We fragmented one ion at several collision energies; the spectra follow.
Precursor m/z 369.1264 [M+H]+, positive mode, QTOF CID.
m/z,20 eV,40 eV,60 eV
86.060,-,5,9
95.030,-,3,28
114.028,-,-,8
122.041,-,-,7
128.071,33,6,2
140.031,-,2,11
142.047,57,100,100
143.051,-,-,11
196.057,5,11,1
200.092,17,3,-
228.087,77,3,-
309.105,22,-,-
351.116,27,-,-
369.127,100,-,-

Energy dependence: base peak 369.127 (C17H19F2N2O5+) at low CE -> 142.047 (C7H6F2N+) at high CE.
{"fragments": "351.116 C17H17F2N2O4+; 309.105 C15H15F2N2O3+; 228.087 C10H14NO5+; 200.092 C9H14NO4+; 196.057 C10H8F2NO+; 142.047 C7H6F2N+; 140.031 C7H4F2N+; 128.071 C6H10NO2+", "formula": "C17H18F2N2O5", "smiles": "C(=O)(C1CC(=O)N(c2ccc(F)cc2F)C1)N1CCOC(CC(=O)O)C1", "name": "2-{4-[1-(2,4-difluorophenyl)-5-oxopyrrolidine-3-carbonyl]morpholin-2-yl}acetic acid"}
